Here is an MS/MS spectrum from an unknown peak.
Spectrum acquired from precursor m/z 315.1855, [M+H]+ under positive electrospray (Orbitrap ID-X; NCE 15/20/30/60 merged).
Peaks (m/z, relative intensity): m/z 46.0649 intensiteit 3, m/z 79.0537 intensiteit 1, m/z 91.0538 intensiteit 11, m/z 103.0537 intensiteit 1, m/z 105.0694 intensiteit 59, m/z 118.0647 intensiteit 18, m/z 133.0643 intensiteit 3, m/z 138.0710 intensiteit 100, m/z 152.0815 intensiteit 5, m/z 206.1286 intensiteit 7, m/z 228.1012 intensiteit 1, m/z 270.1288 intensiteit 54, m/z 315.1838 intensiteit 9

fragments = 270.1288 C17H17FNO+, 138.0710 C8H9FN+, 133.0643 C9H9O+, 118.0647 C8H8N+, 105.0694 C8H9+, 91.0538 C7H7+
diagnostic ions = 91.0538 = benzyl/tropylium
formula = C19H23FN2O
rdbe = 9
smiles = CN(C)C(CNC(=O)CCc1ccccc1)c1ccc(F)cc1
